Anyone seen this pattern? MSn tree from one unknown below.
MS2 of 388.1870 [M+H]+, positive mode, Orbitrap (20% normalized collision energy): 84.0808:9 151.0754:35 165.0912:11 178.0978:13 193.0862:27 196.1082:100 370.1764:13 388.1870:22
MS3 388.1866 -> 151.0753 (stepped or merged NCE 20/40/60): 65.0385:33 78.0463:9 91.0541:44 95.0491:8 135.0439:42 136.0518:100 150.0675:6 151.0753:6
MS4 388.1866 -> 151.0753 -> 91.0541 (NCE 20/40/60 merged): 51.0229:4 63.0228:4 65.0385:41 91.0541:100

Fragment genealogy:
C20H26N3O5+ -(C11H15N3O3)-> C9H11O2+ -(C2H4O2)-> C7H7+
- What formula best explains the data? C20H25N3O5
- Structure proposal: COc1cccc(CCC(=O)N2CCC(n3cc(C(=O)O)cn3)CC2)c1OC
